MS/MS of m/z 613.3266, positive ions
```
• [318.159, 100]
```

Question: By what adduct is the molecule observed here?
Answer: [2M+Na]+
Question: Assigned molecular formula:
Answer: C18H21N3O
Question: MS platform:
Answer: Bruker timsTOF Pro 2
Question: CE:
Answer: 20 eV
Question: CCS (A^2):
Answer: 248.2
